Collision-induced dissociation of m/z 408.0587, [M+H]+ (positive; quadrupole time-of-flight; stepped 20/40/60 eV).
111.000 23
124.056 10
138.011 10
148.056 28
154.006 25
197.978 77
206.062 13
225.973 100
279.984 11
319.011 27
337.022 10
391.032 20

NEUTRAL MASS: 407.0507
FORMULA: C18H15ClFN3O3S
FRAGMENTS: 319.011 C15H9ClFN2OS+; 197.978 C8H5ClNOS+; 148.056 C9H7FN+
GROUPS: amide, thioether, benzene ring, aryl fluoride, aryl chloride
SMILES: C(CC(N)=O)N(C(=O)CSc1nc2cc(Cl)ccc2o1)c1ccc(F)cc1
